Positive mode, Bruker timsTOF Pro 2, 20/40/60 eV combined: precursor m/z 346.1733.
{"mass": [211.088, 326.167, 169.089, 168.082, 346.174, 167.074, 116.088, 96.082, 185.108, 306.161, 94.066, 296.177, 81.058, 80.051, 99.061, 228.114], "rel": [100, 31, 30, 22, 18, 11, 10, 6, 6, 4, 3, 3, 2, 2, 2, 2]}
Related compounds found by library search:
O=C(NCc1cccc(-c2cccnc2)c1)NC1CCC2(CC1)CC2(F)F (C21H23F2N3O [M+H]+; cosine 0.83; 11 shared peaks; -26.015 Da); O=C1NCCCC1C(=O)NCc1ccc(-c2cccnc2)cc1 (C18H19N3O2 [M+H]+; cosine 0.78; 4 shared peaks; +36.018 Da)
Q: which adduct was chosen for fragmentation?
[M+H]+
Anyone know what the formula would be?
C19H21F2N3O
Which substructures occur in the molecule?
urea, benzene ring, pyridine
Structure, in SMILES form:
CC1(C)C(CNC(=O)NCc2cccc(-c3cccnc3)c2)C1(F)F
